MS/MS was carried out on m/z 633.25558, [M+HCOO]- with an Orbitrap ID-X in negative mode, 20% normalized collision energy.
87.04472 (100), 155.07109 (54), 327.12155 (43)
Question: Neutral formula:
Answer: C31H40O11
Question: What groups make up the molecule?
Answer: ester; lactone; ketone; alcohol; methoxy; furan; epoxide
Question: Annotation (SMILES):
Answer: COC(=O)C(O)C1C(C)(C)C(OC(=O)C(C)C)C2(O)C(=O)C1(C)C1CCC3(C)C(c4ccoc4)OC(=O)CC3C13OC23
Question: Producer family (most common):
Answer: Meliaceae
